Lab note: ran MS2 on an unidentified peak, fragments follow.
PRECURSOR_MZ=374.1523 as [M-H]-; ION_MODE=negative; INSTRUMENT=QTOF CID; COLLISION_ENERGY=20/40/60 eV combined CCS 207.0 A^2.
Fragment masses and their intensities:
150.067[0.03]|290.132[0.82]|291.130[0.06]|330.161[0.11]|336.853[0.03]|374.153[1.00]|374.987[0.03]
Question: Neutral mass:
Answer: 375.1594
Question: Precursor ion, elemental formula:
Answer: C19H21FN3O4-
Question: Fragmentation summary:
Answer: 330.161 C18H21FN3O2-, 290.132 C15H17FN3O2-
Question: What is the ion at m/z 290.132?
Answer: C15H17FN3O2-
Question: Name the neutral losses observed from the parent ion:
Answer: CO2 (carbon dioxide) to 330.161
Question: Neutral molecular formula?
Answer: C19H22FN3O4
Question: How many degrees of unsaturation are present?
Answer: 10
Question: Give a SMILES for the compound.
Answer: COC1(c2nc(C3CC3)no2)CCN(Cc2ccc(C(=O)O)cc2F)CC1
